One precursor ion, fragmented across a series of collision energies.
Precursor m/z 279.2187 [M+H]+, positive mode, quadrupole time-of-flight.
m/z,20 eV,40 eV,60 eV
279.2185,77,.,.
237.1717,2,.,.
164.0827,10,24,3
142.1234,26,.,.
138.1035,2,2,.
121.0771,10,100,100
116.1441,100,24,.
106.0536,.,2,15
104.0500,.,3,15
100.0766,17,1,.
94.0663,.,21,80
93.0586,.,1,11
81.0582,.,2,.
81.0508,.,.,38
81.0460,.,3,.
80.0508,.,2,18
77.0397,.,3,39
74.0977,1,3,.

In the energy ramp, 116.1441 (C7H18N+) starts as the base peak and 121.0771 (C7H9N2+) ends as it.
Annotate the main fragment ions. 164.0827 C8H10N3O+; 142.1234 C8H16NO+; 121.0771 C7H9N2+; 116.1441 C7H18N+; 106.0536 C6H6N2+; 104.0500 C7H6N+; 100.0766 C5H10NO+; 94.0663 C6H8N+. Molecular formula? C15H26N4O. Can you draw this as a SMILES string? CC(C)N(CC(C)C)C(=O)NC1CCc2[nH]ncc2C1. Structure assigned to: 3-(2-methylpropyl)-3-(propan-2-yl)-1-(4,5,6,7-tetrahydro-1H-indazol-5-yl)urea.
